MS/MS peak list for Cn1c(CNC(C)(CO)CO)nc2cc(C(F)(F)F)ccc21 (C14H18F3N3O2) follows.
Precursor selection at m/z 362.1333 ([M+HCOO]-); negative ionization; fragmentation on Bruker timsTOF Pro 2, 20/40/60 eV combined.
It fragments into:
strong (>30%): 316.1276
medium (5-30%): 199.0486 286.1166 362.1319
weak (<5%): 116.0708 179.0399
Collision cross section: 182.2
